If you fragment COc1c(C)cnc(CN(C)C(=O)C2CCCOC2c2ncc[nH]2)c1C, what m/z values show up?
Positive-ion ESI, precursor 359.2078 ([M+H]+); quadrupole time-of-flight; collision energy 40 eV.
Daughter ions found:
111.0442(112) [C6H7O2+]
120.0812(246) [C8H10N+]
133.0766(159) [C8H9N2+]
150.0918(943) [C9H12NO+]
151.0508(91) [C7H7N2O2+]
161.0716(150) [C9H9N2O+]
179.0822(1000) [C9H11N2O2+]
181.1341(838) [C10H17N2O+]
